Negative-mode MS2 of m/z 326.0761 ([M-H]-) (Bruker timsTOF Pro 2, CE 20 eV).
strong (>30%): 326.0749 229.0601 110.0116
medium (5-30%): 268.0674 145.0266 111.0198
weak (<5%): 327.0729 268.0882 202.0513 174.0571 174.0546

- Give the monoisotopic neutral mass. 327.0831
- Annotate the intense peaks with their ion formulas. 145.0266 C7H4F3-, 111.0198 C4H3N2O2-, 110.0116 C4H2N2O2-
- Any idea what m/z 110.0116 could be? C4H2N2O2-
- m/z 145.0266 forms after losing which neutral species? C7H7N3O3
- State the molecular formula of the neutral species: C14H12F3N3O3
- What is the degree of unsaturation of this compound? 9
- Enter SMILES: O=C(Cn1[nH]c(=O)ccc1=O)NCc1cccc(C(F)(F)F)c1
- Known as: 2-(3,6-dioxo-1,2,3,6-tetrahydropyridazin-1-yl)-N-{[3-(trifluoromethyl)phenyl]methyl}acetamide
